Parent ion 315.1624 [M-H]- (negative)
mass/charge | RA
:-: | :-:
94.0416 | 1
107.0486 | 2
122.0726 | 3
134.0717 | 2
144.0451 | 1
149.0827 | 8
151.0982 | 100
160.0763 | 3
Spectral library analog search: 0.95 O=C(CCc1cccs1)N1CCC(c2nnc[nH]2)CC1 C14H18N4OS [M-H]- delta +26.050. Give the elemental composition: C17H21FN4O. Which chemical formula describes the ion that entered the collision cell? C17H20FN4O-. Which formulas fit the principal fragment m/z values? 160.0763 C10H10NO-, 151.0982 C7H11N4-, 149.0827 C7H9N4-. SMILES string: CC(CC(=O)N1CCC(c2nnc[nH]2)CC1)c1ccccc1F. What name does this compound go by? 3-(2-fluorophenyl)-1-[4-(4H-1,2,4-triazol-3-yl)piperidin-1-yl]butan-1-one. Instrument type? Bruker timsTOF Pro 2. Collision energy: 40 eV. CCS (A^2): 180.9.
